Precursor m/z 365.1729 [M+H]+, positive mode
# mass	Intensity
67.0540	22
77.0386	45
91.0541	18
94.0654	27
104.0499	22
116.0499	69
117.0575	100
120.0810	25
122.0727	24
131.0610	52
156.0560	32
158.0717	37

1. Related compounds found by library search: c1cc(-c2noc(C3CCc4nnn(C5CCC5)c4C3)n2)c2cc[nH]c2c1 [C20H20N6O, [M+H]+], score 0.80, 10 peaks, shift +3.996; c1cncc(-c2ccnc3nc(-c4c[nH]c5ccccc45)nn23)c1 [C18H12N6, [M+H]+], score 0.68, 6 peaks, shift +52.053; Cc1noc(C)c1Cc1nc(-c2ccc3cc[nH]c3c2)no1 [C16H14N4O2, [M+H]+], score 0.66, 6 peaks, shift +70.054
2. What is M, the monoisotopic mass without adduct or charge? 364.1648
3. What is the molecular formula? C19H20N6O2
4. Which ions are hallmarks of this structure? 77.0386 = phenyl
5. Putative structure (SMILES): COCCn1nnc2c1CC(c1nc(-c3cccc4[nH]ccc34)no1)CC2
6. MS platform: Bruker timsTOF Pro 2
7. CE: 60 eV
8. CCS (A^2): 188.4
